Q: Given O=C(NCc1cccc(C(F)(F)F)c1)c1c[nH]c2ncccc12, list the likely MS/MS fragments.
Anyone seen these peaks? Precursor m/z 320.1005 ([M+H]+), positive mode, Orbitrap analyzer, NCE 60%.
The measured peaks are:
**over 30%** 119.060 159.042
**5 to 30%** 118.052 145.040 147.055
**up to 5%** 92.049 109.045 237.083
